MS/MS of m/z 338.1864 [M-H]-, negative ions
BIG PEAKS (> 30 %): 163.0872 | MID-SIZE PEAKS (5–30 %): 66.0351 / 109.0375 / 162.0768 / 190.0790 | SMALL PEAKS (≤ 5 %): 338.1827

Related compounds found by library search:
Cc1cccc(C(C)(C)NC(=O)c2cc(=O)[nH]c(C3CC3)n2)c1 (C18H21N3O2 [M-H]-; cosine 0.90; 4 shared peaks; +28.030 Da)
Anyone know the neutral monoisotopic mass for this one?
339.1947
Which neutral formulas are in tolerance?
C20H25N3O2 (-2.9 ppm), C15H28F3N3S (-5.7 ppm), C17H26FN3O3 (-6.3 ppm); 27 CHNOPSFCl formulas within 10 ppm
Formula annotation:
C20H25N3O2
Peak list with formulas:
163.0872 C9H11N2O-; 66.0351 C4H4N-
SMILES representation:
Cc1cccc(C(C)NC(=O)c2c[nH]c(C(=O)N3CCCC3)c2)c1C
Instrument:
Bruker timsTOF Pro 2
Collision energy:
40 eV
CCS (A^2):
203.0
